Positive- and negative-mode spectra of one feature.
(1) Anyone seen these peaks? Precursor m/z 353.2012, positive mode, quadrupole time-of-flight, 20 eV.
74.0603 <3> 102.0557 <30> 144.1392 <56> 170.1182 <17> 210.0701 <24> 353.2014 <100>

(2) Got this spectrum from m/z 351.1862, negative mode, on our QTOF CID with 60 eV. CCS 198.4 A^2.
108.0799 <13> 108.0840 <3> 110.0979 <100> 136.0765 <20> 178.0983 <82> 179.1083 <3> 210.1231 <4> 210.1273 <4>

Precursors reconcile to 352.1939 from 353.2012 as [M+H]+, 352.1935 from 351.1862 as [M-H]-.
1. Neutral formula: C17H28N4O2S
2. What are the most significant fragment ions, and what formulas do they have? from the [M+H]+ precursor, 210.0701 C9H12N3OS+, 170.1182 C9H16NO2+, 144.1392 C8H18NO+, 102.0557 C4H8NO2+
3. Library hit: 1-(5-cyclohexyl-1,3,4-thiadiazol-2-yl)-3-cyclopentyl-3-(2-methoxyethyl)urea
4. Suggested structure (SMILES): COCCN(C(=O)Nc1nnc(C2CCCCC2)s1)C1CCCC1
